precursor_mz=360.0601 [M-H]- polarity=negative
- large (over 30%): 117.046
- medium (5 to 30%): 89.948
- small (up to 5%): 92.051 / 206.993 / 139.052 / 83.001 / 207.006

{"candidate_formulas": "C17H10F3N3O3 (-0.1 ppm), C15H7N9O3 (+0.5 ppm), C15H15N5O2S2 (+1.8 ppm), C17H13ClF5N (+4.7 ppm), C10H18F6NO2PS (-7.3 ppm); 123 CHNOPSFCl formulas within 10 ppm", "formula": "C15H15N5O2S2", "smiles": "n1nc(Nc2ccccc2)sc1SCc1cc(=O)n(C)c(=O)n1C", "instrument": "Bruker timsTOF Pro 2", "collision_energy": "60 eV", "ccs": "188.4"}
